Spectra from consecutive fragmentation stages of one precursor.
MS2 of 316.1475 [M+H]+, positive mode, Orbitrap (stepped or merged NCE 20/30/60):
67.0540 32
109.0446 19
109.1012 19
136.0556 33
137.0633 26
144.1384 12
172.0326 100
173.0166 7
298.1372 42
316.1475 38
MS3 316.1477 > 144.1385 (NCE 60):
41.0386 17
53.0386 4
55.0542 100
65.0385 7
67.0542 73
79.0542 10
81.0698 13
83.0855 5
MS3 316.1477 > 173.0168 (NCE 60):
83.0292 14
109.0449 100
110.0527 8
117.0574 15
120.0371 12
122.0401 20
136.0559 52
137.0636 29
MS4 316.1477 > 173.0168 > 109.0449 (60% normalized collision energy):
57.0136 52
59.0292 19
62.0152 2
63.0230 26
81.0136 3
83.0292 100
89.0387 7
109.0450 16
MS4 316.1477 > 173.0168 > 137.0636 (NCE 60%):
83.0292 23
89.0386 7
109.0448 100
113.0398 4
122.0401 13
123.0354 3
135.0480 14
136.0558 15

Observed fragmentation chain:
C16H24ClFNO2+ -(C8H6ClFO)-> C8H18NO+
C16H24ClFNO2+ -(C8H17NO)-> C8H7ClFO+ -(CHClO)-> C7H6F+
Question: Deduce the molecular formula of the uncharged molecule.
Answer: C16H23ClFNO2
Question: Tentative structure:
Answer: OCC(NCC(O)c1ccc(F)cc1Cl)C1CCCCC1
